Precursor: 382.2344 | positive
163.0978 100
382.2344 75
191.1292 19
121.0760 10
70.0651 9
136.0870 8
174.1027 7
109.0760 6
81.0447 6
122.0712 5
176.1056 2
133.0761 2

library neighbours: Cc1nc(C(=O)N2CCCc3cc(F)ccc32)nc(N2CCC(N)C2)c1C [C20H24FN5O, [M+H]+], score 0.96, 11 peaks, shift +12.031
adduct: [M+H]+
neutral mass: 381.2277
candidate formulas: C25H29F2N (+0.8 ppm), C20H27N7O (-1.5 ppm), C19H31N3O5 (+2.0 ppm); 19 CHNOPSFCl formulas within 5 ppm
formula: C20H27N7O
precursor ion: C20H28N7O+
smiles: Cc1nc(C(=O)N2CCn3nc(C4CC4)cc3C2)nc(N2CCC(N)C2)c1C
instrument: Orbitrap ID-X
collision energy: stepped or merged NCE 15/20/45/60
